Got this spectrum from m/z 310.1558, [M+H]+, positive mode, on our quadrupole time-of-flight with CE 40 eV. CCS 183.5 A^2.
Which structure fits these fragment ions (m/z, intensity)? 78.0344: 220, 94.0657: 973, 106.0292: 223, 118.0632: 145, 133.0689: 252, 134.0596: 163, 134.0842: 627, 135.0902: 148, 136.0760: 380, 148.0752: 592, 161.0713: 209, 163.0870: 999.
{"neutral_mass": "309.1477", "precursor_ion": "C18H20N3O2+", "fragments": "163.0870 C9H11N2O+, 148.0752 C9H10NO+, 134.0842 C8H10N2+", "formula": "C18H19N3O2", "rdbe": "11", "groups": "amide; methoxy; aniline nitrogen; benzene ring; pyridine", "smiles": "c12c(cccc1OC)CN(C(=O)c1ccc(NC3CC3)nc1)C2"}
